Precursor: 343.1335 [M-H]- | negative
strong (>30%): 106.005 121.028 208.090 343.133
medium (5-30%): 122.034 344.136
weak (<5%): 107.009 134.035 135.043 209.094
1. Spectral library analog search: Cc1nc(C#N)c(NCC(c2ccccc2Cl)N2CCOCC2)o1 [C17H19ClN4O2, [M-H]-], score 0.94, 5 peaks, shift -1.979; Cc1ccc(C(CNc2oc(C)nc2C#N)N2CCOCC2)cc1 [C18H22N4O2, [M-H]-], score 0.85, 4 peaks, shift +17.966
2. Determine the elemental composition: C18H21ClN4O
3. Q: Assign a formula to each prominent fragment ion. 208.090 C12H15ClN-, 106.005 C4N3O-
4. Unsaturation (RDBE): 10
5. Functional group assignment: tertiary amine; nitrile; benzene ring; piperidine; aryl chloride
6. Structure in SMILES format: Cc1nc(C#N)c(NCC(c2ccccc2Cl)N2CCCCC2)o1
7. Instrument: Bruker timsTOF Pro 2
8. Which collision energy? stepped 20/40/60 eV
9. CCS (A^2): 186.7
